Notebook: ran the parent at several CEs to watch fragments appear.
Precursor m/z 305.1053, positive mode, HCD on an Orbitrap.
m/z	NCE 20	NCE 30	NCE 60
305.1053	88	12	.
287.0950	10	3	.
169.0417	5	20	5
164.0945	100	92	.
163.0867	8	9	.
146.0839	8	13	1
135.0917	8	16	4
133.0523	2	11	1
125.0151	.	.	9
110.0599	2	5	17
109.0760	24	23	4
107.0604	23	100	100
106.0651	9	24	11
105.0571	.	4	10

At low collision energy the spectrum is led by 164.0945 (C9H12N2O+); at high energy, 107.0604 (C6H7N2+) takes over.
{"adduct": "[M+H]+", "formula": "C16H17ClN2O2", "smiles": "Cc1cc(Cl)ccc1OC(C)C(=O)NCc1ccccn1"}
